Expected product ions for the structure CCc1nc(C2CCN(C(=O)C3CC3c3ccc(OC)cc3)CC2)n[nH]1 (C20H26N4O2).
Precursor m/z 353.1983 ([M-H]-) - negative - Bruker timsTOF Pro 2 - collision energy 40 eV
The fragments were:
low: m/z 190.087 [C11H12NO2-], 135.080 [C9H11O-], 158.037 [C8H4N3O-], 164.106 [C10H14NO-]
mid: m/z 150.104 [C8H12N3-], 353.199 [C20H25N4O2-], 162.104 [C9H12N3-], 177.114 [C9H13N4-], 132.059 [C7H6N3-]
high: m/z 179.130 [C9H15N4-]
Ion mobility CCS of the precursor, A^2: 201.4
